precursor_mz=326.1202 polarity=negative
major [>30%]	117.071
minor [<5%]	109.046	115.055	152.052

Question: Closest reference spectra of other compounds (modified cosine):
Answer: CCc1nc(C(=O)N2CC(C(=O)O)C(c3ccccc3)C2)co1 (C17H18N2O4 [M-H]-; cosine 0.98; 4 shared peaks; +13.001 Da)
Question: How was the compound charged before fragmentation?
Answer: [M-H]-
Question: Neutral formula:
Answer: C19H18FNO3
Question: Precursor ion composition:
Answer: C19H17FNO3-
Question: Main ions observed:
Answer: 152.052 C8H7FNO-, 117.071 C9H9-
Question: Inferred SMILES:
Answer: Cc1c(F)cccc1C(=O)N1CC(C(=O)O)C(c2ccccc2)C1
Question: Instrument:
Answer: Bruker timsTOF Pro 2
Question: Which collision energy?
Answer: 40 eV
Question: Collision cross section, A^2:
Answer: 180.3
